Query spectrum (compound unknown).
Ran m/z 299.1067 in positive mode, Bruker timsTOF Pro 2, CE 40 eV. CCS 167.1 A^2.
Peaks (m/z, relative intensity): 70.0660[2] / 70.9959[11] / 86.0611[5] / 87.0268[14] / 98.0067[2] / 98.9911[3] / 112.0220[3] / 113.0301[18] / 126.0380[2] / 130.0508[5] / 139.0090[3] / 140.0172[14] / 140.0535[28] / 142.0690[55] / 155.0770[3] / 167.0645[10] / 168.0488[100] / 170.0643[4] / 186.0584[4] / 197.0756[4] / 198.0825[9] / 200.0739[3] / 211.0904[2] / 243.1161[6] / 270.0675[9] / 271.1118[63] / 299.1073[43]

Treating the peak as [M+H]+ leaves a neutral of 299.1067 - 1.0073 = 298.0994 Da.
10 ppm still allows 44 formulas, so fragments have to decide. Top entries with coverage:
C13H18N2O4S +2.3 ppm, 100%
C8H19ClN6O2S +5.2 ppm, 63%
C11H15FN6OS -6.0 ppm, 78%
C13H19ClN4S -8.3 ppm, 75%
Since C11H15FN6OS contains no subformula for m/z 243.1161, and C13H18N2O4S yields C11H19N2O2S+, the latter is preferred.
Taking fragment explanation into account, C13H18N2O4S ranks highest (+2.3 ppm; RDBE 6).
Assign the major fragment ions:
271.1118 C12H19N2O3S+, loss of carbon monoxide (CO)
168.0488 C8H10NOS+, loss of C5H9NO3
142.0690 C7H12NS+, loss of C6H7NO4
140.0535 C7H10NS+, loss of C6H9NO4
113.0301 C5H7NS+, loss of C8H12NO4
This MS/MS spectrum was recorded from CCCc1nc(C)c(C(=O)N2CCOC(C(=O)O)C2)s1, which has the formula C13H18N2O4S.
